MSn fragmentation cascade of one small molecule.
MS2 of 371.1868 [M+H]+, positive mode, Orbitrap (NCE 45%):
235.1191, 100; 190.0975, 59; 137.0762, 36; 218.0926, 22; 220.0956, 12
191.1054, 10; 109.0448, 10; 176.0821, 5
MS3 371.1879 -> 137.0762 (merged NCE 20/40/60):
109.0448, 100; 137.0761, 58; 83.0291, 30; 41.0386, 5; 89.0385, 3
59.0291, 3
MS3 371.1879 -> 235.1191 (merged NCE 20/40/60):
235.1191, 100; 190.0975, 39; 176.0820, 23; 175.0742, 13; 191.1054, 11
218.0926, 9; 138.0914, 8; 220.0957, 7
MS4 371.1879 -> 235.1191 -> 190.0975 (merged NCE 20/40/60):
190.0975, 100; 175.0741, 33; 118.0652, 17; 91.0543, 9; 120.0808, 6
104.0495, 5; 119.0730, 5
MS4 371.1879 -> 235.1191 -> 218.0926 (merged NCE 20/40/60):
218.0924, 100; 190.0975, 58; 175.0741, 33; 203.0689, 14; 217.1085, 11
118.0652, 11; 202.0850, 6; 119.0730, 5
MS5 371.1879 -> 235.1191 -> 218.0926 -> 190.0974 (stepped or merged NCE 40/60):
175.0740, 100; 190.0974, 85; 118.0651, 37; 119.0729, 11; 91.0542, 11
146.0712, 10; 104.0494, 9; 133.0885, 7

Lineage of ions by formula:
C20H24FN4O2+ -(C11H14N4O2)-> C9H10F+
C20H24FN4O2+ -(C9H9F)-> C11H15N4O2+ -(CH3NO)-> C10H12N3O+
C20H24FN4O2+ -(C9H9F)-> C11H15N4O2+ -(H3N)-> C11H12N3O2+ -(CO)-> C10H12N3O+
- So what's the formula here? C20H23FN4O2
- Predicted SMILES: Cc1nc2c(c(C)c1CC(=O)NC(C)(C)c1ccc(F)cc1)c(=O)[nH]n2C
